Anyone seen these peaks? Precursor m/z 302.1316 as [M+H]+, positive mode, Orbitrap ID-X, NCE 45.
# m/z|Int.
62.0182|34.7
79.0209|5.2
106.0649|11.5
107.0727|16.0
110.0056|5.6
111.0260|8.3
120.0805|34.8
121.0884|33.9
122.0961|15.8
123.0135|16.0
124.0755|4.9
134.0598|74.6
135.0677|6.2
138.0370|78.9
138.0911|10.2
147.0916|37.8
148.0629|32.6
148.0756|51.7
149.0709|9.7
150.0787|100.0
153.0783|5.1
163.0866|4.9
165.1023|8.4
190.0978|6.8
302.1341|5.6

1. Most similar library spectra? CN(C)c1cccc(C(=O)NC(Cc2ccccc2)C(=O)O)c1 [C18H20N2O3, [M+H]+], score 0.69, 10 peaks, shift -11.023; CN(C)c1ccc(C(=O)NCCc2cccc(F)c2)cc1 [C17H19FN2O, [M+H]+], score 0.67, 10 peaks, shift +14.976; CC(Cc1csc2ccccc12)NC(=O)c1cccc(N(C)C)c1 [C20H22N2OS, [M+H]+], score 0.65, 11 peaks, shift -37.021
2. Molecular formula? C16H19N3OS
3. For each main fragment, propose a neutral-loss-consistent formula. 150.0787 C8H10N2O+, 148.0756 C9H10NO+, 147.0916 C9H11N2+, 138.0370 C7H8NS+, 134.0598 C8H8NO+
4. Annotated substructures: amide; aniline nitrogen; benzene ring; thiophene
5. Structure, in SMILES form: CCc1ccc(C=NNC(=O)c2cccc(N(C)C)c2)s1
6. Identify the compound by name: 3-(dimethylamino)-N'-[(5-ethyl-2-thienyl)methylene]benzohydrazide
